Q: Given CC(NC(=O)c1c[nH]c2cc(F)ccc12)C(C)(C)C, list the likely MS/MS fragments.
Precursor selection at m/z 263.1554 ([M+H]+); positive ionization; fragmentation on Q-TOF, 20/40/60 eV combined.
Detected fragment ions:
strong (>30%): 109.045 136.056 162.035 179.062 263.156
medium (5-30%): 107.029 134.041
weak (<5%): 83.029 85.101
CCS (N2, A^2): 163.8
